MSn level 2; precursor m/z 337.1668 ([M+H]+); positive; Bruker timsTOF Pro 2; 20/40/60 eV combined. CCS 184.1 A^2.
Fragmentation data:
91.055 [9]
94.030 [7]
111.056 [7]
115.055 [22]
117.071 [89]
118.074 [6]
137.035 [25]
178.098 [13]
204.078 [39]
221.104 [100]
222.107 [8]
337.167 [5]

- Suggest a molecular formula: C19H20N4O2
- Annotated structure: c1cnc(NC(=O)NC2CCc3ccccc32)c(OCCCC#N)c1
